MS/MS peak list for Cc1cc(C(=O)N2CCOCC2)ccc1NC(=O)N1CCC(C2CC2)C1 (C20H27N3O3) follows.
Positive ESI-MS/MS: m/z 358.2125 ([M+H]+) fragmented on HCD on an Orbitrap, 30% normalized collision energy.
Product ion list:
70.0286	2
95.0853	5
110.0962	3
112.1118	32
114.0548	8
135.0439	2
138.0910	2
160.0390	100
247.1073	75
271.1437	36
358.2114	17
